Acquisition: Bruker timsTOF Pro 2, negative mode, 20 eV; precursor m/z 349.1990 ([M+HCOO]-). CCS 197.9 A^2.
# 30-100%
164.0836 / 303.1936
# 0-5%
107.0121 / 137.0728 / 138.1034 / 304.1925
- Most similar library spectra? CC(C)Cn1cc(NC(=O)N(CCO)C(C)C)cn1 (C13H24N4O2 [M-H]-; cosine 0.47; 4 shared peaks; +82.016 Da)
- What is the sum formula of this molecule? C15H24N6O
- Compound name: 1,3-bis[1-(2-methylpropyl)-1H-pyrazol-4-yl]urea
- Tentative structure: CC(C)Cn1cc(NC(=O)Nc2cnn(CC(C)C)c2)cn1
